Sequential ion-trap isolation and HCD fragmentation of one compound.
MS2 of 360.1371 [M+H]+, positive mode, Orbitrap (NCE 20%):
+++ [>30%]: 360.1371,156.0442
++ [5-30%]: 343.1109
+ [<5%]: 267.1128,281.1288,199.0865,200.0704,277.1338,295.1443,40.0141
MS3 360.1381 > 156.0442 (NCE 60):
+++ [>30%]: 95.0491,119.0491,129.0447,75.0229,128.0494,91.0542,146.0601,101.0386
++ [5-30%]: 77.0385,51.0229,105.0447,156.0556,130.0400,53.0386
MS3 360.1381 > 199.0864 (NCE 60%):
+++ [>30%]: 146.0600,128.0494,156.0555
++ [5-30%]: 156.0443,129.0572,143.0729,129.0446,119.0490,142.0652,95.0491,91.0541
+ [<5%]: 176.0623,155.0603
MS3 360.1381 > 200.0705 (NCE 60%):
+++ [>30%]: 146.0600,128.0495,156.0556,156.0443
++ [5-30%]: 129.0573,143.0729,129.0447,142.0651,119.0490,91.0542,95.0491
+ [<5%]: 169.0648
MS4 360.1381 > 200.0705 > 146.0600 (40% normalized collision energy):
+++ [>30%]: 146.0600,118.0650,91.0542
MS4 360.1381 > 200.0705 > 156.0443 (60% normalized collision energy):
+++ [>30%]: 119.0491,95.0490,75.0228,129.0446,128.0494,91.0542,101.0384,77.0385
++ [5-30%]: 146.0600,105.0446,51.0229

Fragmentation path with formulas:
C18H22N3O3S+ -(C8H16N2O2S)-> C10H6NO+
C18H22N3O3S+ -(C6H11NO2S)-> C12H11N2O+
C18H22N3O3S+ -(C6H12N2OS)-> C12H10NO2+ -(C3H2O)-> C9H8NO+
C18H22N3O3S+ -(C6H12N2OS)-> C12H10NO2+ -(C2H4O)-> C10H6NO+
formula	C18H21N3O3S
smiles	c1cc2ccc(C(=O)N3CCOC4(CCS(=N)(=O)CC4)C3)cc2cn1
